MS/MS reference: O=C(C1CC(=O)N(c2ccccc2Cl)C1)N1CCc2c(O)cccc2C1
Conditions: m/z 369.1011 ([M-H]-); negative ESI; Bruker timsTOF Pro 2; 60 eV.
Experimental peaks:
Abundant, > 30 %:
98.0251 [C4H4NO2-]
Less abundant, 5–30 %:
96.0086 [C4H2NO2-]	131.0376	132.0461 [C8H6NO-]	146.0613 [C9H8NO-]	214.0505 [C12H8NO3-]
Low abundance, ≤ 5 %:
110.0241 [C5H4NO2-]	133.0663 [C9H9O-]	143.0506 [C10H7O-]	159.0810	170.0619 [C11H8NO-]	172.0532	197.0479 [C9H10ClN2O-]	212.0724 [C13H10NO2-]
CCS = 189.6
